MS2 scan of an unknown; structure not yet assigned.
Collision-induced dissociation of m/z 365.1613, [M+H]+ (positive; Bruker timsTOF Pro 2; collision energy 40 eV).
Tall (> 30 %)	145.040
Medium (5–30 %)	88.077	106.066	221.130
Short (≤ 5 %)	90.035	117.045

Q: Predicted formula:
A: C20H20N4O3
Q: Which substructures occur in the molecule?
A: amide; benzene ring; morpholine; pyrazole
Q: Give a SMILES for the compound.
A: c1cc(CC(=O)N2CCOCC2)ccc1NC(=O)c1n[nH]c2ccccc12
